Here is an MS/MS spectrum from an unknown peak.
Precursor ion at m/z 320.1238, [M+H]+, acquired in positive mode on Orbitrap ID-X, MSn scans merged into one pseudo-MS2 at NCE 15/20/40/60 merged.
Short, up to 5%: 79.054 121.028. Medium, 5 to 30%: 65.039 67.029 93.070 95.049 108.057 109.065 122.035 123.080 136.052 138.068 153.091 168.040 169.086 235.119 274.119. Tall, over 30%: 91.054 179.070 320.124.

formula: C15H17N3O5
smiles: c1(OC)cc(C(=O)Nc2cnn(CC(=O)O)c2)cc(OC)c1C
